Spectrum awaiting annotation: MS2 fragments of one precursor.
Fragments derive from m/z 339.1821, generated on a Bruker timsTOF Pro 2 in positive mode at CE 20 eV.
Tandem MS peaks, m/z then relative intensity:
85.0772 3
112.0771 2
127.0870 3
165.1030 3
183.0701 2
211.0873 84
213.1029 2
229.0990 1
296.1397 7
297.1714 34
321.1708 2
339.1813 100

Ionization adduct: [M+H]+
Which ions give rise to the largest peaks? 297.1714 C17H21N4O+; 296.1397 C17H18N3O2+; 211.0873 C13H11N2O+
What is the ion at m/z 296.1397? C17H18N3O2+
Formula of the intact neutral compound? C19H22N4O2
Degree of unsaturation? 11
Identify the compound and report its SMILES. CC(=O)N1CCN(Cc2cccc(NC(=O)c3ccncc3)c2)CC1
